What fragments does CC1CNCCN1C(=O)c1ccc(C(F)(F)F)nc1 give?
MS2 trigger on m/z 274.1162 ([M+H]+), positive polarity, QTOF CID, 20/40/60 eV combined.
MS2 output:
75.0052 3
96.0249 15
126.0154 19
146.0219 100
174.0169 78
217.0593 49
231.0749 11
257.0902 48
274.1168 70
